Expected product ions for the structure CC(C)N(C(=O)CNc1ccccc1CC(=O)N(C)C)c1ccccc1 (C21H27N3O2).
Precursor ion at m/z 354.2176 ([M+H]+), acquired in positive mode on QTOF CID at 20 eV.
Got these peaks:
s [over 30%] at m/z 136.1125 [C9H14N+], 146.0607 [C9H8NO+], 174.0557 [C10H8NO2+], 309.1604 [C19H21N2O2+].
m [5 to 30%] at m/z 118.0655 [C8H8N+], 191.1183 [C11H15N2O+], 336.2071 [C21H26N3O+], 354.2180 [C21H28N3O2+].
w [up to 5%] at m/z 94.0655 [C6H8N+].
